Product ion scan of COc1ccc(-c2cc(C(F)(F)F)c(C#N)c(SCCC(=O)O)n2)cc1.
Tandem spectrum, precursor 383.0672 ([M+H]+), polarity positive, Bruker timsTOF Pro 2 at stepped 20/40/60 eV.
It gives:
234.041/5%
268.028/9%
277.060/5% [C14H11F2N2S+]
296.024/11% [C15H8N2O3S+]
311.047/100% [C14H10F3N2OS+]
313.045/8%
365.058/37% [C17H12F3N2O2S+]
383.068/40% [C17H14F3N2O3S+]
CCS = 184.2
